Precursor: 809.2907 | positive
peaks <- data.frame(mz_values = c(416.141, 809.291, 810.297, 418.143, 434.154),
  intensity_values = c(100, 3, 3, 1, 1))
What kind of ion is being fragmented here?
[2M+Na]+
Candidate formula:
C19H24FN3O3S
Which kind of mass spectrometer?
Bruker timsTOF Pro 2
Energy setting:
20 eV
CCS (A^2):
271.0
